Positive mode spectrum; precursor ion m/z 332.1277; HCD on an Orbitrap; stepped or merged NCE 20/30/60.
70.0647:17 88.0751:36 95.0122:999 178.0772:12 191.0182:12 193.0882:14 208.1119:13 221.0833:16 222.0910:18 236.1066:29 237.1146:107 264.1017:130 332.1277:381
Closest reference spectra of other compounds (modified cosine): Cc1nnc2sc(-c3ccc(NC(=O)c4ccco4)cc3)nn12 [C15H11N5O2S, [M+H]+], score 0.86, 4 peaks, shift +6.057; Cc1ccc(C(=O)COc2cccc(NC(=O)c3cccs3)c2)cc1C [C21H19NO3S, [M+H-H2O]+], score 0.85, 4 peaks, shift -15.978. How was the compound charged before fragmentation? [M+H-H2O]+. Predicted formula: C21H19NO4. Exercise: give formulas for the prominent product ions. 264.1017 C17H14NO2+, 237.1146 C16H15NO+, 95.0122 C5H3O2+. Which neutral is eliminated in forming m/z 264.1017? C4H4O. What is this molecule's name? N-{3-[1-methyl-2-(4-methylphenyl)-2-oxoethoxy]phenyl}-2-furamide. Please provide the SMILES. Cc1ccc(C(=O)C(C)Oc2cccc(NC(=O)c3ccco3)c2)cc1.
